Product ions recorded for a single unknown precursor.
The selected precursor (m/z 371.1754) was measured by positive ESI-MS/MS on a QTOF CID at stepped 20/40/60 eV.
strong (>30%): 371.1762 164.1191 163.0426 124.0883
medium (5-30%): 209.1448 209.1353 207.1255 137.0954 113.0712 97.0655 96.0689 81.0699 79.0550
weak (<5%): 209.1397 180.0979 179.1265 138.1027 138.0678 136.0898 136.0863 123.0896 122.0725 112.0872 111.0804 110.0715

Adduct [M+H]+ -> M = 371.1754 - 1.0073 = 370.1681 Da
Of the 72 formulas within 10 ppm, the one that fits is C16H26N4O4S (+1.7 ppm, RDBE 6).
Here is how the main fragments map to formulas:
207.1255 C10H15N4O+, loss of C6H12O3S
164.1191 C9H14N3+, loss of C7H13NO4S
163.0426 C6H11O3S+, loss of C10H16N4O
124.0883 C6H10N3+, loss of C10H17NO4S
113.0712 C5H9N2O+, loss of C11H18N2O3S
97.0655 C6H9O+, loss of C10H18N4O3S
96.0689 C5H8N2+, loss of C11H19N2O4S
81.0699 C6H9+, loss of C10H18N4O4S
79.0550 C6H7+, loss of C10H20N4O4S
These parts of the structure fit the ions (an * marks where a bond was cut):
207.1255 *NC1CCCN(c2cc(C)nn2C)C1=O
163.0426 *S(=O)(=O)CCC1CCCO1
124.0883 *CN(*)c1cc(C)nn1C
113.0712 *NC1CCCN(*)C1=O
So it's Cc1cc(N2CCCC(NS(=O)(=O)CCC3CCCO3)C2=O)n(C)n1, which fits C16H26N4O4S.
